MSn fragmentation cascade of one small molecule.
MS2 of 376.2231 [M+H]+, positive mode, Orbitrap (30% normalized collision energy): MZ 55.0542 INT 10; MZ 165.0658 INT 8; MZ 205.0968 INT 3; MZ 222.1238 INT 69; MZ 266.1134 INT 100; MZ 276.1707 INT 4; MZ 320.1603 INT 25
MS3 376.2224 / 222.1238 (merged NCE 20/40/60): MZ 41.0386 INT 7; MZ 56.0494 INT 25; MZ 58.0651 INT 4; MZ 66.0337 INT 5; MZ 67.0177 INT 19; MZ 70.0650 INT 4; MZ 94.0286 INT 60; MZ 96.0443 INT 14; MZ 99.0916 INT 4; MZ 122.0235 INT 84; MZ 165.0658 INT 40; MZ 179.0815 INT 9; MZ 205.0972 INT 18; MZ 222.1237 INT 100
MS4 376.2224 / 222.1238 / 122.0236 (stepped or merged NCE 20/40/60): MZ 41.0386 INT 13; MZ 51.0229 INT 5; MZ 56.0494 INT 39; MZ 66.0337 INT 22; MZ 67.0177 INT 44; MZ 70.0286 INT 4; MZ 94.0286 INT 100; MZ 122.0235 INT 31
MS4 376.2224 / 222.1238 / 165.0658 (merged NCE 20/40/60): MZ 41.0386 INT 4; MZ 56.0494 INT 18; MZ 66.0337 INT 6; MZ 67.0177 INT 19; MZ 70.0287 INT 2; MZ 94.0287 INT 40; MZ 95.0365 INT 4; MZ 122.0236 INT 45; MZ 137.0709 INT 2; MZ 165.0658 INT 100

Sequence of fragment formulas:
C20H30N3O4+, minus C9H14O2 gives C11H16N3O2+, minus C5H12N2 gives C6H4NO2+
C20H30N3O4+, minus C9H14O2 gives C11H16N3O2+, minus C3H7N gives C8H9N2O2+
FORMULA: C20H29N3O4
NAME: tert-butyl 4-[2-(cyclopropylmethoxy)pyridine-4-carbonyl]-3-methylpiperazine-1-carboxylate
SMILES: CC1CN(C(=O)OC(C)(C)C)CCN1C(=O)c1ccnc(OCC2CC2)c1
